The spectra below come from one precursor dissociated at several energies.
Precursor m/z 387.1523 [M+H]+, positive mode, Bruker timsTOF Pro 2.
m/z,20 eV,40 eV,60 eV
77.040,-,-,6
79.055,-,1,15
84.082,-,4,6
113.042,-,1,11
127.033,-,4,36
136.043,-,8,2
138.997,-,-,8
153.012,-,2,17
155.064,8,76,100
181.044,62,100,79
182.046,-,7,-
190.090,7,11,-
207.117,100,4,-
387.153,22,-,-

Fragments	190.090 C8H16NO2S+; 181.044 C8H9N2OS+; 155.064 C7H11N2S+; 153.012 C6H5N2OS+; 127.033 C5H7N2S+
Formula	C16H26N4O3S2
Smiles	CCCS(=O)(=O)N1CCC(NC(=O)Nc2nc3c(s2)CCCC3)CC1
